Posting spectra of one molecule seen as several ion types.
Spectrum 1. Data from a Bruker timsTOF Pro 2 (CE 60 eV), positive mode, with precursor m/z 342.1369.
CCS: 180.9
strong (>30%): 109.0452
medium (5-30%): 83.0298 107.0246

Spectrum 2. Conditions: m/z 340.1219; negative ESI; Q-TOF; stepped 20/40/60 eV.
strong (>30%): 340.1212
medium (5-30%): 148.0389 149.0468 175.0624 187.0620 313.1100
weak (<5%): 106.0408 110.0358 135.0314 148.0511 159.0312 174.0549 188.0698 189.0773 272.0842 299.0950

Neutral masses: 341.1296 from 342.1369 as [M+H]+, 341.1292 from 340.1219 as [M-H]-.
formula	C17H16FN5O2
fragments	from the [M-H]- precursor, 313.1100 C16H14FN4O2-; 187.0620 C9H7N4O-; 175.0624 C8H7N4O-; 149.0468 C6H5N4O-; 148.0511 C7H6N3O-
smiles	Cc1noc2ncnc(NC3CCN(Cc4ccc(F)cc4)C3=O)c12
